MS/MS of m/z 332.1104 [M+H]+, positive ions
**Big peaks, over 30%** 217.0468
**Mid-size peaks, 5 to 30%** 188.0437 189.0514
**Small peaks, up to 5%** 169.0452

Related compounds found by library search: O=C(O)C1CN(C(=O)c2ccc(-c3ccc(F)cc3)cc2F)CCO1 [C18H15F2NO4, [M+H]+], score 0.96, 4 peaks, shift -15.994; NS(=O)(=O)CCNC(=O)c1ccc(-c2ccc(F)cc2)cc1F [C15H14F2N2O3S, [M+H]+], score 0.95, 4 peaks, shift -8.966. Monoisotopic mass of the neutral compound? 331.1020. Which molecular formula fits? C18H15F2NO3. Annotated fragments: 217.0468 C13H7F2O+; 189.0514 C12H7F2+; 188.0437 C12H6F2+. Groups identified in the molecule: carboxylic acid, amide, benzene ring, pyrrolidine, aryl fluoride. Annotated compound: 1-{3,4'-difluoro-[1,1'-biphenyl]-4-carbonyl}pyrrolidine-3-carboxylic acid. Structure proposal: O=C(O)C1CCN(C(=O)c2ccc(-c3ccc(F)cc3)cc2F)C1. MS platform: Bruker timsTOF Pro 2. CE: 40 eV. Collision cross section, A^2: 178.4.
